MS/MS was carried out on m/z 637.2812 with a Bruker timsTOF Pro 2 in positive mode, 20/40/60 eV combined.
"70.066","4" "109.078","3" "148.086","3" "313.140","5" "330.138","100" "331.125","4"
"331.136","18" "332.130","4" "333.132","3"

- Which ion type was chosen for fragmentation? [2M+Na]+
- Assigned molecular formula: C14H21N5OS
- Does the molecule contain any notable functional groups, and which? urea, pyrazole, thiazole
- Please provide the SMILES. Cc1csc(C(C)(C)NC(=O)NC(C)c2cnn(C)c2)n1
